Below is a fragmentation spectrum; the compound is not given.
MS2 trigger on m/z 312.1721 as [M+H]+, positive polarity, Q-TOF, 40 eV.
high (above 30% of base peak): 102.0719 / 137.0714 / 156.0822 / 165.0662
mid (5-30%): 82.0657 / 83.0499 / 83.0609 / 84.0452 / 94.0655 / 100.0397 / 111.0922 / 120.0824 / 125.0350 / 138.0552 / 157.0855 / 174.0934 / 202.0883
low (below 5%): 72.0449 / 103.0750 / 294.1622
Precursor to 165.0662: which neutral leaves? C7H14FNO
What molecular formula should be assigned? C15H22FN3O3
Structural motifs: amide; alcohol; pyrrolidine
Best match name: 3-(3-cyclopentyl-1,2,4-oxadiazol-5-yl)-1-[(2S,4S)-4-fluoro-2-(hydroxymethyl)pyrrolidin-1-yl]propan-1-one
What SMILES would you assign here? O=C(CCc1nc(C2CCCC2)no1)N1CC(F)CC1CO
